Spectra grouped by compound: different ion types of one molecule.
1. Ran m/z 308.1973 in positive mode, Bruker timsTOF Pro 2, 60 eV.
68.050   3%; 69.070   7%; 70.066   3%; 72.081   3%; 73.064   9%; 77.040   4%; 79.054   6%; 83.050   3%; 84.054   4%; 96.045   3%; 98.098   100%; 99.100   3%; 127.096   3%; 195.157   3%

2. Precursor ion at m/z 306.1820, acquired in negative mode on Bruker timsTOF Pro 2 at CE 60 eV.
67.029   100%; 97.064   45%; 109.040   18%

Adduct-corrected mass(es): 307.1900 from 308.1973 as [M+H]+; 307.1893 from 306.1820 as [M-H]-.
{"formula": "C16H25N3O3", "fragments": "from the [M-H]- precursor, 97.064 C6H9O-; 67.029 C3H3N2-", "smiles": "C1CN(C(=O)CC(C)(C)CC(=O)O)CC(n2ccnc2)C1C", "name": "5-[3-(1H-imidazol-1-yl)-4-methylpiperidin-1-yl]-3,3-dimethyl-5-oxopentanoic acid"}
